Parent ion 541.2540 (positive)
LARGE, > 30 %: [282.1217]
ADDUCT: [2M+Na]+
FORMULA: C14H17N3O2
PRECURSOR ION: C28H34N6NaO4+
INSTRUMENT: Bruker timsTOF Pro 2
COLLISION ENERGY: 20/40/60 eV combined
CCS: 239.5
